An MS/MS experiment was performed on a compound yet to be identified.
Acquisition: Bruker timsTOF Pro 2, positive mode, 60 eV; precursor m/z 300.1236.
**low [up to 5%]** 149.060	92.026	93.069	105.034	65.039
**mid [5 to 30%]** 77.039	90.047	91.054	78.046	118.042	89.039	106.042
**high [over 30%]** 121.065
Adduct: [M+H]+
Formula: C17H17NO4
Smiles: COC(=O)c1ccc(CNC(=O)c2cccc(OC)c2)cc1
